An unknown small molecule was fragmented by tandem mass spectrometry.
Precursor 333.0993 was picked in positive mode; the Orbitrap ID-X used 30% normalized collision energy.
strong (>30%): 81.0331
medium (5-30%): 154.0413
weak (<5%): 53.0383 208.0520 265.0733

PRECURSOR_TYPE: [M+H]+. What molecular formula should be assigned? C17H17ClN2O3. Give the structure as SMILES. Cc1ccc(N2CC(C(=O)NCc3ccco3)CC2=O)cc1Cl.
